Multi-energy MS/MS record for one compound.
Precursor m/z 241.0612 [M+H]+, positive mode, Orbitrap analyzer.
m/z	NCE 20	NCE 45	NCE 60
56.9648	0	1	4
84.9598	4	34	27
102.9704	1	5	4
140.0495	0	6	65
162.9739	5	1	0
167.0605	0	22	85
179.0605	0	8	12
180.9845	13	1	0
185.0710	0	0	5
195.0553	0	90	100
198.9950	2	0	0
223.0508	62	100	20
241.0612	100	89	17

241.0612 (C13H9N2O3+) dominates at low energy and 195.0553 (C12H7N2O+) at high energy.
{"fragments": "223.0508 C13H7N2O2+; 195.0553 C12H7N2O+; 179.0605 C12H7N2+; 167.0605 C11H7N2+", "formula": "C13H8N2O3", "class": "Organoheterocyclic compounds / Phenanthrolines", "name": "1,4-DPCA", "smiles": "O=C(O)c1c[nH]c2c(ccc3cccnc32)c1=O"}
